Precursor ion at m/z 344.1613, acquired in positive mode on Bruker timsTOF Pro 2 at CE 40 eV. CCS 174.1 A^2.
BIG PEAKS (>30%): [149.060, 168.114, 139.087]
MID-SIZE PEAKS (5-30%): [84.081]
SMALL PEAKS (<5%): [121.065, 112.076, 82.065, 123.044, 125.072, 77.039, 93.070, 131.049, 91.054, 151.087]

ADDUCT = [M+H]+
PRECURSOR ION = C18H22N3O4+
DIAGNOSTIC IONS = 84.081 = tetrahydropyridinium (piperidine type)
FORMULA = C18H21N3O4
RDBE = 10
SMILES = C1C(c2nc(C)no2)CCCN1C(=O)Cc1ccc2c(c1)OCCO2
